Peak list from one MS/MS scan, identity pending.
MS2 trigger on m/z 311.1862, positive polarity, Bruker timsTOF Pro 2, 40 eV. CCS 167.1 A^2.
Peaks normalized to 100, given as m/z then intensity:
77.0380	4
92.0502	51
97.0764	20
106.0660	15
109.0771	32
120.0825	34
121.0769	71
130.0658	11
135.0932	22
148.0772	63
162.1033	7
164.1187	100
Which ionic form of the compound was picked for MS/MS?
[M+H]+
Give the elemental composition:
C18H22N4O
SMILES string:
O=C(CCCc1cccnc1)N1CCn2nc(C3CC3)cc2C1
Chemical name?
1-{2-cyclopropyl-4H,5H,6H,7H-pyrazolo[1,5-a]pyrazin-5-yl}-4-(pyridin-3-yl)butan-1-one
